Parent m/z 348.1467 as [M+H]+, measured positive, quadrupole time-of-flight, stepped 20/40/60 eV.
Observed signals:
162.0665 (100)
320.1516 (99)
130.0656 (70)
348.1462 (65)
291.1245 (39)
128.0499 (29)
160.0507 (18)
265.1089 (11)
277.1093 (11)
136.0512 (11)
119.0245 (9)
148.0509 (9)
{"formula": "C19H17N5O2", "smiles": "O=C1CN(c2ccc(NC(=O)c3ccc4ccccc4n3)cn2)CCN1"}
